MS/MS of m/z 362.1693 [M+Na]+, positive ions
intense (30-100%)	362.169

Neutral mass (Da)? 339.1808. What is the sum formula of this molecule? C17H21N7O. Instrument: Orbitrap ID-X. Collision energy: NCE 20.
